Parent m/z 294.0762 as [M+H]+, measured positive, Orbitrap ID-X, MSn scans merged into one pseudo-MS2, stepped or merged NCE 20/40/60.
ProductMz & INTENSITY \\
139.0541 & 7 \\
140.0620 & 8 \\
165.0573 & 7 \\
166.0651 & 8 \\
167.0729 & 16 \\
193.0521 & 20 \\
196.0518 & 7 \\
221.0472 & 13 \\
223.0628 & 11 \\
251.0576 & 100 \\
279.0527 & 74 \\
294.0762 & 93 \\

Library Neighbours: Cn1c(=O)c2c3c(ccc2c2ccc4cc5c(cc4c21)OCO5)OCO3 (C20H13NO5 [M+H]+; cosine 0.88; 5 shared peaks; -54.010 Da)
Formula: C17H11NO4
Class: Alkaloids and derivatives > Aristolactams
Smiles: COc1cccc2c1cc1c3c(cc4c(c32)OCO4)C(=O)N1
Name: Aristololactam
Main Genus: Aristolochia
